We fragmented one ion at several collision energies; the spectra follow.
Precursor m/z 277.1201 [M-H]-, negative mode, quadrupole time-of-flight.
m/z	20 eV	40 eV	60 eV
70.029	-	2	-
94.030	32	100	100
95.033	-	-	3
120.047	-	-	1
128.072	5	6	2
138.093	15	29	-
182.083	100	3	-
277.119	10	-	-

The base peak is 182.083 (C9H12NO3-) when the collision energy is low and 94.030 (C5H4NO-) when it is high.
1. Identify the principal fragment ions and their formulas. 182.083 C9H12NO3-; 138.093 C8H12NO-; 94.030 C5H4NO-
2. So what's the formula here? C14H18N2O4
3. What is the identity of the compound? 1-[3-(2-oxo-1,2-dihydropyridin-1-yl)propanoyl]piperidine-3-carboxylic acid
4. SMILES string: O=C(O)C1CCCN(C(=O)CCn2ccccc2=O)C1
